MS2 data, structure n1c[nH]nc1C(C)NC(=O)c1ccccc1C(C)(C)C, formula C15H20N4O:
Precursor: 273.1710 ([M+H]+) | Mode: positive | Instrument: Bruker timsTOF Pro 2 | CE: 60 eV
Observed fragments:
  65.0391; 2
  77.0389; 7 C6H5+
  79.0547; 3 C6H7+
  91.0545; 100
  103.0546; 6
  105.0703; 12
  115.0547; 10 C9H7+
  117.0707; 5 C9H9+
  127.0547; 13 C10H7+
  128.0622; 74 C10H8+
  131.0493; 6 C9H7O+
  141.0701; 2 C11H9+
  143.0856; 6 C11H11+
  145.0653; 3 C10H9O+
